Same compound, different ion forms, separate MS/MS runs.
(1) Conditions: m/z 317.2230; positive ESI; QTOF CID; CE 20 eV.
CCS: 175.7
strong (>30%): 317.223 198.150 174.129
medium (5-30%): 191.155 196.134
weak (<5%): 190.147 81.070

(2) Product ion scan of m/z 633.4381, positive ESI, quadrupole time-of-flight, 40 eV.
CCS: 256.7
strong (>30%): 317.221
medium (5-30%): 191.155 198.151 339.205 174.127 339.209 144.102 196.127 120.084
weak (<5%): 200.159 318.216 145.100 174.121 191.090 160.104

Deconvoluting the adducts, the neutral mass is 316.2157 from 317.2230 as [M+H]+, 316.2154 from 633.4381 as [2M+H]+.
formula	C19H28N2O2
fragments	from the [M+H]+ precursor, 198.150 C11H20NO2+; 196.134 C11H18NO2+; 191.155 C12H19N2+; 190.147 C12H18N2+; 174.129 C12H16N+
smiles	CCC1CN(C)c2ccccc2CN1C(=O)C1CCC(O)CC1
name	4-(3-ethyl-1-methyl-2,3,4,5-tetrahydro-1H-1,4-benzodiazepine-4-carbonyl)cyclohexan-1-ol
